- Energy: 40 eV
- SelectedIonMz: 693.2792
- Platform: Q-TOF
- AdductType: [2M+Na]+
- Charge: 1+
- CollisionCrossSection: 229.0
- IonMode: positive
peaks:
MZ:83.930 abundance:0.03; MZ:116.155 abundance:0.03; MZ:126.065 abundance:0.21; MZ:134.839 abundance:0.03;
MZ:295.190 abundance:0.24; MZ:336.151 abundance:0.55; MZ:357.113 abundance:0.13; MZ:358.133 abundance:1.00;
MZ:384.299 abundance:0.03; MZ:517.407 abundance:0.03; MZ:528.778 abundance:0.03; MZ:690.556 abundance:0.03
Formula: C17H19F2N3O2
Precursor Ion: C34H38F4N6NaO4+
Smiles: Cc1cc(C2CCCN(C(=O)COc3ccc(F)c(F)c3)C2)[nH]n1
